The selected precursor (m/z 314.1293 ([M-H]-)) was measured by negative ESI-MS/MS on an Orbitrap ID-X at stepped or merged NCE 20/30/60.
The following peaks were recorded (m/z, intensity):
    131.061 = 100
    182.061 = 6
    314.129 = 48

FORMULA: C20H17N3O
GROUPS: amide, benzene ring, pyridine, indole
NAME: N-(1H-indol-7-yl)-3-(quinolin-2-yl)propanamide
SMILES: O=C(CCc1ccc2ccccc2n1)Nc1cccc2cc[nH]c12
